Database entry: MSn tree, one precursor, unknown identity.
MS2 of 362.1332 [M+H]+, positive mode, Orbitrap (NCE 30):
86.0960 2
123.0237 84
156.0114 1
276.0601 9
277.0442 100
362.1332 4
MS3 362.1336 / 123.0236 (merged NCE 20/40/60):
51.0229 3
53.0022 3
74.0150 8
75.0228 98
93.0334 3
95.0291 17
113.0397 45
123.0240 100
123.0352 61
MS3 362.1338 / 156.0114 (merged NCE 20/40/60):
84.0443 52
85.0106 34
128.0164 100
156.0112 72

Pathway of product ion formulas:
C18H21FN3O2S+, minus C11H17N3OS gives C7H4FO+
{"formula": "C18H20FN3O2S", "smiles": "O=C(CCc1csc(NC(=O)c2ccc(F)cc2)n1)NC1CCCC1"}
